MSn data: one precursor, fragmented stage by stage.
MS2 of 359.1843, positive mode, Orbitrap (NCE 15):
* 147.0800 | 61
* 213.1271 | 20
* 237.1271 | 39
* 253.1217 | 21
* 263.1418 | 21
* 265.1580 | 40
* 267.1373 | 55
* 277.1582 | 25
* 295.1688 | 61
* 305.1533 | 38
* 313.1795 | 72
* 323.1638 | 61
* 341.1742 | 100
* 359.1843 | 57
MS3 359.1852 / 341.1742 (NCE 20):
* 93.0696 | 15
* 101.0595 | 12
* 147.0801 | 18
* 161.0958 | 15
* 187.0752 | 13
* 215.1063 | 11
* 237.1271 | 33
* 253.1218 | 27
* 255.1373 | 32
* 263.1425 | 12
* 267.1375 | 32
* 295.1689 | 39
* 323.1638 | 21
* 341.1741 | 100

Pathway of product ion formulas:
C21H27O5+, minus H2O gives C21H25O4+
- Which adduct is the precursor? [M+H]+
- So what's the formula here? C21H26O5
- What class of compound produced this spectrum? Steroids and steroid derivatives / Hydroxysteroids
- Structure, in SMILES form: OCC(=O)C1(O)CCC2C3CCC4=CC(=O)C=CC4(C)C3C(=O)CC21C
- Name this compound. prednisone
